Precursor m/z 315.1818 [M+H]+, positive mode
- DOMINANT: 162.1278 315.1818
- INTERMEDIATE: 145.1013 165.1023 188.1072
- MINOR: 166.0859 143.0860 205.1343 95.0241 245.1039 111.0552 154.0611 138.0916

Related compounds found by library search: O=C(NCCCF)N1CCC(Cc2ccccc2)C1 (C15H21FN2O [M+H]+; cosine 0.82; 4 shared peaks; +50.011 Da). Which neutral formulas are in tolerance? C17H22N4O2 (+0.8 ppm), C10H22N10S (-1.4 ppm), C14H23FN4O3 (-2.8 ppm); 14 CHNOPSFCl formulas within 5 ppm. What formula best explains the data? C17H22N4O2. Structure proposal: COc1nn(C)cc1NC(=O)N1CCC(Cc2ccccc2)C1. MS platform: Orbitrap ID-X. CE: NCE 20%.
